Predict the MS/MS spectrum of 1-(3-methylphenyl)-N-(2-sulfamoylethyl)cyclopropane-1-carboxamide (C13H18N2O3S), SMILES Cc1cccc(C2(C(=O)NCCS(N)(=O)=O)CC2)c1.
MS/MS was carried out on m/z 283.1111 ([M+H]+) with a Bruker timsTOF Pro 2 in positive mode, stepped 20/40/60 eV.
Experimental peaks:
[131.086:1.000; 91.055:0.418; 116.062:0.236; 115.055:0.152; 159.081:0.145; 129.070:0.096; 128.062:0.027; 266.085:0.027; 283.111:0.022]
CCS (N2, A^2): 164.3
